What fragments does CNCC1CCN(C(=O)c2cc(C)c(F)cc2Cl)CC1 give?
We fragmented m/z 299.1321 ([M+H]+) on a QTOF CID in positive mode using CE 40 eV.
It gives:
tall (> 30 %): 171.0018
medium (5–30 %): 143.0069
